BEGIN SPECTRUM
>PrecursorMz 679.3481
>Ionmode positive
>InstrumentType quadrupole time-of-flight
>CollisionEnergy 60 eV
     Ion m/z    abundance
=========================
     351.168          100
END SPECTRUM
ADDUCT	[2M+Na]+
FORMULA	C19H24N2O3
FRAGMENTS	351.168 C19H24N2NaO3+
RDBE	9
